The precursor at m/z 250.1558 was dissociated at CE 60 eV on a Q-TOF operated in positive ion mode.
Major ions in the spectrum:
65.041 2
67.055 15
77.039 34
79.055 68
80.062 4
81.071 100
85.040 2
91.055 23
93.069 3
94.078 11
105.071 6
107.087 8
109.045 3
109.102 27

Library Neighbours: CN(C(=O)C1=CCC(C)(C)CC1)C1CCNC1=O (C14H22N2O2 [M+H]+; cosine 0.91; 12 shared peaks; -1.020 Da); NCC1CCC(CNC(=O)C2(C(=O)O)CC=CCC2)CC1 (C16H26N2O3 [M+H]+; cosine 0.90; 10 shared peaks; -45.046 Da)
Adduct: [M+H]+
Neutral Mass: 249.1477
Candidate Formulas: C13H19N3O2 (+3.2 ppm), C11H24NO3P (-3.4 ppm), C8H20ClN7 (+6.6 ppm); 5 CHNOPSFCl formulas within 10 ppm
Formula: C13H19N3O2
Fragments: 109.102 C8H13+, 107.087 C8H11+, 94.078 C7H10+, 91.055 C7H7+, 81.071 C6H9+, 79.055 C6H7+, 77.039 C6H5+, 67.055 C5H7+
Smiles: Cc1nocc1NC(=O)NC1CC12CCCCC2
